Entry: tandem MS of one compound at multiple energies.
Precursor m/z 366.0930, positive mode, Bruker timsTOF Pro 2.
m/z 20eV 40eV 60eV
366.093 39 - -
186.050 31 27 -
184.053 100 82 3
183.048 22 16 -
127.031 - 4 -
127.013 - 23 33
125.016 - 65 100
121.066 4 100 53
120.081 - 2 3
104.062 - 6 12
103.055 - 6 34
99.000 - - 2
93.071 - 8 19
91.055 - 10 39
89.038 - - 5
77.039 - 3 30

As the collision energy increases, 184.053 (C9H11ClNO+) gives way to 125.016 (C7H6Cl+) as the dominant ion.
{"adduct": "[M+H]+", "fragments": "184.053 C9H11ClNO+; 183.048 C9H11O2S+; 125.016 C7H6Cl+; 121.066 C8H9O+; 104.062 C8H8+; 103.055 C8H7+; 93.071 C7H9+; 91.055 C7H7+", "formula": "C18H20ClNO3S", "smiles": "CC(c1ccc(S(C)(=O)=O)cc1)N(C)C(=O)Cc1ccccc1Cl", "name": "2-(2-chlorophenyl)-N-[1-(4-methanesulfonylphenyl)ethyl]-N-methylacetamide"}
